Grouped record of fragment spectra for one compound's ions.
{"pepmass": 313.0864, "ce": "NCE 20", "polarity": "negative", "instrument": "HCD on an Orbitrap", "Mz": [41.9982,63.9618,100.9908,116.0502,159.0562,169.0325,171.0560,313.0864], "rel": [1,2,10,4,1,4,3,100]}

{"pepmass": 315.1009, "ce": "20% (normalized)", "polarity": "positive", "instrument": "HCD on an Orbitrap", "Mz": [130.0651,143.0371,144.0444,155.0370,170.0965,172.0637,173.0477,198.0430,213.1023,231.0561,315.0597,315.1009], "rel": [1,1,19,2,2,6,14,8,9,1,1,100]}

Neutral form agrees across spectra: 314.0937 from 313.0864 as [M-H]-, 314.0936 from 315.1009 as [M+H]+.
Formula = C16H15ClN4O
Fragments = from the [M-H]- precursor, 171.0560 C10H7N2O-; 116.0502 C8H6N-; 100.9908 C3H2ClN2-
Smiles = O=C(c1cc2ccccc2[nH]1)N1CC(Cn2cc(Cl)cn2)C1
